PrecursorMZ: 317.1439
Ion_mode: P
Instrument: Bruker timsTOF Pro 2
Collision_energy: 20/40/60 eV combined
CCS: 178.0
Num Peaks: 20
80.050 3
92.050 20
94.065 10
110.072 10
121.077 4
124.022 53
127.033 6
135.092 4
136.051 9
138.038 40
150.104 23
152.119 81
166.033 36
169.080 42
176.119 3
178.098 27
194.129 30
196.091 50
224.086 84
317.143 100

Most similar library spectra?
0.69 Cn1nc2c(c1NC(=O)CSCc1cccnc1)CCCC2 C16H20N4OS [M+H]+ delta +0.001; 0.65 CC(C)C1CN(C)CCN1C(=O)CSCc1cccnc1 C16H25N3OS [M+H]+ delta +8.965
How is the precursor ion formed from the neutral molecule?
[M+H]+
Candidate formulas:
C16H20N4OS (+2.7 ppm), C8H24N6O3S2 (+4.7 ppm), C13H18F2N4O3 (+6.1 ppm), C12H26ClFN2O2S (-6.7 ppm); 42 CHNOPSFCl formulas within 10 ppm
Neutral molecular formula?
C16H20N4OS
2D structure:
Cn1nc2c(c1NC(=O)CSCc1ccccn1)CCCC2
